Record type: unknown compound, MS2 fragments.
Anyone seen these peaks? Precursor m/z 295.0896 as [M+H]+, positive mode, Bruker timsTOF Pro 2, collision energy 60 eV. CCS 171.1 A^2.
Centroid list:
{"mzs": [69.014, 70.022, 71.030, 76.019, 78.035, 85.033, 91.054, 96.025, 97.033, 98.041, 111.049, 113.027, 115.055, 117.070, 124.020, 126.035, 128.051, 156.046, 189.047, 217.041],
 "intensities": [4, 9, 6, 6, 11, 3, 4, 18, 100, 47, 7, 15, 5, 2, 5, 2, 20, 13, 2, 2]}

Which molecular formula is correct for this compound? C14H12F2N2O3. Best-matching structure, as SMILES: COc1cc(OC)c(NC(=O)c2ccncc2F)cc1F.
